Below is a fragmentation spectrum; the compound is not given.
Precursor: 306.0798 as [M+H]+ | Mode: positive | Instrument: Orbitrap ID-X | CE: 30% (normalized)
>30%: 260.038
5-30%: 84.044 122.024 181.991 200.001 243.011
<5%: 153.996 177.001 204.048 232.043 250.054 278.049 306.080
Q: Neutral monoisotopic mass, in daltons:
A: 305.0722
Q: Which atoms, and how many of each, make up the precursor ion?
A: C15H16NO4S+
Q: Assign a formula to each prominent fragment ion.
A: 260.038 C13H10NO3S+; 243.011 C13H7O3S+; 200.001 C7H6NO4S+; 181.991 C7H4NO3S+; 153.996 C6H4NO2S+; 122.024 C6H4NO2+
Q: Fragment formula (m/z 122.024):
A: C6H4NO2+
Q: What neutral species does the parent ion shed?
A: C2H6O (ethanol) to 260.038
Q: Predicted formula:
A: C15H15NO4S
Q: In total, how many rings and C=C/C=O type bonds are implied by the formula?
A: 9
Q: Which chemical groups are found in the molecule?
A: ester; benzene ring; pyridine
Q: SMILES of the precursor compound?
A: CCOC(=O)c1c(C)[nH]c(=O)c(Sc2ccccc2)c1O
